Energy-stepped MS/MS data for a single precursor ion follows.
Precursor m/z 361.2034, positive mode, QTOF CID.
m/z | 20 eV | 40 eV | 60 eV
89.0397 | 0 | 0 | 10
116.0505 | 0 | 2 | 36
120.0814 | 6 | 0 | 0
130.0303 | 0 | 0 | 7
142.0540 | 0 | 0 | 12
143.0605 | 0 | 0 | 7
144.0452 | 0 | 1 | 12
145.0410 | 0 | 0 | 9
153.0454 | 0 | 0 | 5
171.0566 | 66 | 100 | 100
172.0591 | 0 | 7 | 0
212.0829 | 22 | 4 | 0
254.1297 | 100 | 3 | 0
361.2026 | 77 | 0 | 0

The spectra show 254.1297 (C15H16N3O+) as the strongest signal at low energy, with 171.0566 (C10H7N2O+) taking its place at high energy.
Precursor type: [M+H]+. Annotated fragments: 254.1297 C15H16N3O+; 212.0829 C12H10N3O+; 171.0566 C10H7N2O+; 142.0540 C9H6N2+; 116.0505 C8H6N+. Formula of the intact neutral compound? C22H24N4O. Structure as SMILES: CN(c1ccccc1)C1CCN(C(=O)c2ccnn2-c2ccccc2)CC1.
